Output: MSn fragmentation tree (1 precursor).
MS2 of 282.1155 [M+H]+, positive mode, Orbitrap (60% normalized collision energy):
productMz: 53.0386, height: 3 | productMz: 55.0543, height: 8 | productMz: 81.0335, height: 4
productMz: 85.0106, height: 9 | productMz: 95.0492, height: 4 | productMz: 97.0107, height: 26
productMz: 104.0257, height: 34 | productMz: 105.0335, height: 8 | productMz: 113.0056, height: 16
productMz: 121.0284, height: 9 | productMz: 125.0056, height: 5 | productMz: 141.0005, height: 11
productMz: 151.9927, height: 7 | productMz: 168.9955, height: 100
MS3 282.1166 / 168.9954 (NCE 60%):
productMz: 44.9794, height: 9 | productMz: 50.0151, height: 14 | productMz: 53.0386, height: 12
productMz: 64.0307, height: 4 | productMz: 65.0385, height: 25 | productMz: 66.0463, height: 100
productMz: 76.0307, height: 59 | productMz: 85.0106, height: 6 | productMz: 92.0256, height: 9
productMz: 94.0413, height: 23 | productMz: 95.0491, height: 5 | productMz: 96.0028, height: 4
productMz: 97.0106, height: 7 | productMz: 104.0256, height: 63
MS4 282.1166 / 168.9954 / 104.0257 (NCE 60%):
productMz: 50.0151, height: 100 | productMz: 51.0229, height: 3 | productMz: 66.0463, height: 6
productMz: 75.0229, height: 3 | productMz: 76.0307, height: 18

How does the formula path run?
C14H20NO3S+, minus C7H15N gives C7H5O3S+, minus HO2S gives C7H4O+
FORMULA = C14H19NO3S
SMILES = C1CCC1NC(=O)c1ccccc1S(=O)(=O)C(C)C
